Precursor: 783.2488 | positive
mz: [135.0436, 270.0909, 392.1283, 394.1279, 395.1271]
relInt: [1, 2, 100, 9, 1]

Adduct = [2M+H]+
Formula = C18H21N3O5S
Precursor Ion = C36H43N6O10S2+
Groups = sulfonamide, urea, benzene ring
Smiles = CNS(=O)(=O)c1ccc(CNC(=O)N(C)Cc2ccc3c(c2)OCO3)cc1
Instrument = Bruker timsTOF Pro 2
Collision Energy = 20 eV
Ccs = 261.9
